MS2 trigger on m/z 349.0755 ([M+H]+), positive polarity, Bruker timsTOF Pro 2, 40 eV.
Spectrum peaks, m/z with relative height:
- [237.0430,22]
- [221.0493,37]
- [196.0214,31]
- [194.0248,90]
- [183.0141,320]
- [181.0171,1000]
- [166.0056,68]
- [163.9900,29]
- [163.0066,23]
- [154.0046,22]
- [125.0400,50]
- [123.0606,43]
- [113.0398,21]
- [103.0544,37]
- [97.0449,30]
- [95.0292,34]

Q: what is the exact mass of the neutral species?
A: 348.0677
Q: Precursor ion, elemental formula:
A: C17H15ClFN2O3+
Q: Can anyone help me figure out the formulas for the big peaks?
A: 125.0400 C7H6FO+, 123.0606 C8H8F+, 103.0544 C8H7+
Q: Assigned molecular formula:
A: C17H14ClFN2O3
Q: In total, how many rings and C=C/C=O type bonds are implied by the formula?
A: 11
Q: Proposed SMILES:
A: O=c1c2ccc(Cl)cc2ncn1CC(O)COc1ccc(F)cc1
